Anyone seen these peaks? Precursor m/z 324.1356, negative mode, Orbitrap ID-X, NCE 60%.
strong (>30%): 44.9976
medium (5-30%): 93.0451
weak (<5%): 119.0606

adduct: [M+HCOO]-
neutral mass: 279.1372
formula: C17H17N3O
class: N-alkylindoles
smiles: Cn1cc(C(=O)C2CCc3nc[nH]c3C2)c2ccccc21
name: Ramosetron
